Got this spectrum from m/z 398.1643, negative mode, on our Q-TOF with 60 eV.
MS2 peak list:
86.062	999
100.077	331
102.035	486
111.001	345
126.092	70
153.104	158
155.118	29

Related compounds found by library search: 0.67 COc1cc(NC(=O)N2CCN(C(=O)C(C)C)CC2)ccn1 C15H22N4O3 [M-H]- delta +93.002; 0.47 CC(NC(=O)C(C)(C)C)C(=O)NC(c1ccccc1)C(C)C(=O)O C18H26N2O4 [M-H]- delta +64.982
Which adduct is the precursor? [M-H]-
What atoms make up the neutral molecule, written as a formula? C22H26ClN3O2
Does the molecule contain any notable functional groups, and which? amide, urea, benzene ring, piperazine, aryl chloride
Connectivity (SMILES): CC(C)C(=O)N1CCN(C(=O)NC(c2ccccc2)c2ccc(Cl)cc2)CC1
